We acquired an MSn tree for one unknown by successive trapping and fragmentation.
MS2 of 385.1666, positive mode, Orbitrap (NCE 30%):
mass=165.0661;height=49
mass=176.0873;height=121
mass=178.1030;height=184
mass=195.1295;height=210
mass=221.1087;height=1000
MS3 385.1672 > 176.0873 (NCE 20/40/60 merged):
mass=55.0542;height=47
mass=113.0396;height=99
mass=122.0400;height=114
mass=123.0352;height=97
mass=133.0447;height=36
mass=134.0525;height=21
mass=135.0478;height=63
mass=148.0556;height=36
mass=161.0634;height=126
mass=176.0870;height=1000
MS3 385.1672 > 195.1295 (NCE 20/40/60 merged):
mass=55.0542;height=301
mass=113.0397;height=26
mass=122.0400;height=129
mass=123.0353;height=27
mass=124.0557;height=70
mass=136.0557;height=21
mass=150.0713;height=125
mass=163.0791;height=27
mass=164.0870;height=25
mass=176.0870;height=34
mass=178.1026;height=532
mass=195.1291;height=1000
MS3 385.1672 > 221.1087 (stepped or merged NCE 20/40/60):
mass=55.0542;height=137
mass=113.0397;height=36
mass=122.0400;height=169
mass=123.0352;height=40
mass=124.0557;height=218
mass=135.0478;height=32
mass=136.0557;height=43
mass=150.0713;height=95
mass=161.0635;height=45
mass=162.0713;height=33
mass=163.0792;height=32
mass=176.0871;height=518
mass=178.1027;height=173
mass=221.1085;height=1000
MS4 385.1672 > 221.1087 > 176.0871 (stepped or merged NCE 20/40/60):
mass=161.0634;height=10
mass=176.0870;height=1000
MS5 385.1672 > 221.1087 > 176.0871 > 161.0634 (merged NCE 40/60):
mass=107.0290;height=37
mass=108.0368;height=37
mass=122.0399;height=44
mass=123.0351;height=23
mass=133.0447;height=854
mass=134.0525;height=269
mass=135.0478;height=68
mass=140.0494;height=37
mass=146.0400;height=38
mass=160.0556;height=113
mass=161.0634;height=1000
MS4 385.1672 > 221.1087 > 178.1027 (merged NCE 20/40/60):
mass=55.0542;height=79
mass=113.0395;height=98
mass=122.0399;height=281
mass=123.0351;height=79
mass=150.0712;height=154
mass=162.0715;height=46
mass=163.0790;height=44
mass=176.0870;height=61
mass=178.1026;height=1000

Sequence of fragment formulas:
C20H22FN4O3+ -(C9H11N3O3)-> C11H11FN+
C20H22FN4O3+ -(C9H6N2O3)-> C11H16FN2+
C20H22FN4O3+ -(C8H8N2O2)-> C12H14FN2O+ -(CH3NO)-> C11H11FN+ -(CH3)-> C10H8FN+
C20H22FN4O3+ -(C8H8N2O2)-> C12H14FN2O+ -(CHNO)-> C11H13FN+
Adduct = [M+H]+
Formula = C20H21FN4O3
Smiles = Cn1c(=O)oc2cc(NC(=O)NCC3CCN(c4ccc(F)cc4)C3)ccc21
